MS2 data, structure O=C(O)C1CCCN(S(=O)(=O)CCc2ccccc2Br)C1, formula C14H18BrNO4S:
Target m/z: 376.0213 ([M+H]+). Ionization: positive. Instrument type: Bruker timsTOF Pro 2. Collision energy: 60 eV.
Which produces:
mz,intensity
182.9817,7
104.0624,100
103.0546,34
102.0471,2
78.0463,11
77.0388,15
CCS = 165.9
